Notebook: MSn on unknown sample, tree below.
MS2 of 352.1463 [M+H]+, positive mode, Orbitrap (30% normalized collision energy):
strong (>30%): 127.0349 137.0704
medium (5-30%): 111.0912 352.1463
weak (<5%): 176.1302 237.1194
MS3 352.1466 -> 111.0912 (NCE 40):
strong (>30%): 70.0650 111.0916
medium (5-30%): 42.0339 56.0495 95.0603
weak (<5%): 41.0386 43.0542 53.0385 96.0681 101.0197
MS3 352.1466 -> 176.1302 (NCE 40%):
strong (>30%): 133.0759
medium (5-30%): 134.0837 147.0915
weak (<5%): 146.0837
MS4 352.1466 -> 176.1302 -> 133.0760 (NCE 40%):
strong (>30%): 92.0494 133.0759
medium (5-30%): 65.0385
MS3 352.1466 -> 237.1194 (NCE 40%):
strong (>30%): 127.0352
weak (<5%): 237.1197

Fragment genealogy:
C17H20F2N3O3+ -(C11H9F2NO3)-> C6H11N2+
- What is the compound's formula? C17H19F2N3O3
- Best-matching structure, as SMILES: C(CC(=O)O)N(Cc1ccc(F)c(F)c1)C(=O)c1c(C)nn(C)c1C
- Substance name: 3-{N-[(3,4-difluorophenyl)methyl]-1-(1,3,5-trimethyl-1H-pyrazol-4-yl)formamido}propanoic acid
